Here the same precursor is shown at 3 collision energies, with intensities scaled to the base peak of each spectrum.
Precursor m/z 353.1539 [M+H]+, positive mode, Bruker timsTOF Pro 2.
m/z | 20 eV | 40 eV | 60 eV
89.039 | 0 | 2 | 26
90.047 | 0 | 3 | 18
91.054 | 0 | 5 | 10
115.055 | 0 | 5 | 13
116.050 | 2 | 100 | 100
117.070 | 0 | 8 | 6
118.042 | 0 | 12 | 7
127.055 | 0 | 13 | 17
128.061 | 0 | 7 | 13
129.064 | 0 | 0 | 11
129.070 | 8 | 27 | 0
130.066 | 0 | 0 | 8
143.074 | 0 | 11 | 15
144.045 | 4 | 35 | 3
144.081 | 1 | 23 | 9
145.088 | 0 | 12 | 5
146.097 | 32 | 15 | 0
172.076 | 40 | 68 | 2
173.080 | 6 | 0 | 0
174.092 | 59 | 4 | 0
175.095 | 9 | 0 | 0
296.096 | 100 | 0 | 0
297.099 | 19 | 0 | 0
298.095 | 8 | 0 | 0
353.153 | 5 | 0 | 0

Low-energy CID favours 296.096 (C14H18NO4S+), whereas high-energy CID favours 116.050 (C8H6N+).
- Suggest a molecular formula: C17H24N2O4S
- Structure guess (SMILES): C(COC)S(=O)(=O)N(Cc1ccc(C(=O)NC2CC2)cc1)C1CC1
